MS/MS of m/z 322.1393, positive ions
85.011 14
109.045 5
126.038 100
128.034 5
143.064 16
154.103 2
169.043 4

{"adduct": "[M+H]+", "neutral_mass": "321.1311", "candidate_formulas": "C16H20FN3OS (+2.8 ppm), C8H16F5N7O (-5.1 ppm), C16H15N7O (-5.6 ppm), C9H17F2N9S (+7.6 ppm), C8H19ClF3N7O (+8.9 ppm); 42 CHNOPSFCl formulas within 10 ppm", "formula": "C16H20FN3OS", "precursor_ion": "C16H21FN3OS+", "fragments": "169.043 C7H9N2OS+; 143.064 C6H11N2S+; 126.038 C6H8NS+; 109.045 C7H6F+", "groups": "urea, benzene ring, thiazole, aryl fluoride", "name": "1-[3-(3-fluorophenyl)propyl]-3-[1-(2-methyl-1,3-thiazol-4-yl)ethyl]urea", "smiles": "c1(F)cccc(CCCNC(=O)NC(C)c2csc(C)n2)c1", "instrument": "Bruker timsTOF Pro 2", "collision_energy": "20/40/60 eV combined", "ccs": "168.8"}
